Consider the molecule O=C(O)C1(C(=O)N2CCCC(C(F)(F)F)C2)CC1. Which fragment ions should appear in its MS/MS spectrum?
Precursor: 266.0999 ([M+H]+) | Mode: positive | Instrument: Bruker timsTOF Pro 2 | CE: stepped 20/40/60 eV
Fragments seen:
[69.033,5] C4H5O+,[77.020,11] C3H3F2+,[95.013,36] C5H3O2+,[97.029,49] C5H5O2+,[97.045,16] C6H6F+,[113.024,71] C5H5O3+,[117.051,12] C6H7F2+,[152.068,5] C6H9F3N+,[154.084,34] C6H11F3N+,[180.064,23] C7H9F3NO+,[248.090,100] C11H13F3NO2+,[266.100,27] C11H15F3NO3+
